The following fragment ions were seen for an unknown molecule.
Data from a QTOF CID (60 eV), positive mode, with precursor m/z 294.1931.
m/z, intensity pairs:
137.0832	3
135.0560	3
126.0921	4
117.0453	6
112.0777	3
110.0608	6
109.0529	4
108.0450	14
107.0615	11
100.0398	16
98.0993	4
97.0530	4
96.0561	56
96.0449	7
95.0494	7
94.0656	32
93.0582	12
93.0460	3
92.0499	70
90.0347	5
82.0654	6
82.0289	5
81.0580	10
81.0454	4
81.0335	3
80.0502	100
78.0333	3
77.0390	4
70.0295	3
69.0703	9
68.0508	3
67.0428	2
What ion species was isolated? [M+H]+
Neutral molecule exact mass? 293.1852
Formula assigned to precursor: C14H24N5O2+
Annotated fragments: 100.0398 C4H6NO2+; 96.0561 C4H6N3+; 94.0656 C6H8N+; 92.0499 C6H6N+; 80.0502 C5H6N+
The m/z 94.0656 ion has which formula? C6H8N+
Neutral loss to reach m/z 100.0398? C10H18N4
Chemical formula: C14H23N5O2
Double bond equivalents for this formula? 6
Which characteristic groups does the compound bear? methoxy, urea, pyrrolidine
Please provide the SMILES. COC1CN(C(=O)N(C)C2CCCC2)CC1c1c[nH]nn1
Exam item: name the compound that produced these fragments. rac-(3R,4R)-N-cyclopentyl-3-methoxy-N-methyl-4-(1H-1,2,3-triazol-4-yl)pyrrolidine-1-carboxamide
